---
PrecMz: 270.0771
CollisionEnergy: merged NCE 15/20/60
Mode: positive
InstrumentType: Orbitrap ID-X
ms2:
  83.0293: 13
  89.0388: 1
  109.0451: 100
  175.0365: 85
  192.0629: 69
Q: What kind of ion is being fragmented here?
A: [M]+
Q: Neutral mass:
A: 270.0771
Q: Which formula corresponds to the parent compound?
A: C12H15ClN2O3
Q: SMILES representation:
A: CC(C)(C)NC(=O)Nc1ccc(Cl)c(C(=O)O)c1
